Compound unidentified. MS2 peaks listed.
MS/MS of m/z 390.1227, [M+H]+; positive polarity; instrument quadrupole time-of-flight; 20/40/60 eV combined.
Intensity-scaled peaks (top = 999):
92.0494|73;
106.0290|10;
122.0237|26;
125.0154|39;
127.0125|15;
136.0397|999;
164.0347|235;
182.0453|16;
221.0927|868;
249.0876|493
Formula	C19H20ClN3O4
Smiles	CCN(CC(=O)NCc1ccc(Cl)cc1)C(=O)c1cccc(C(=O)OC)n1
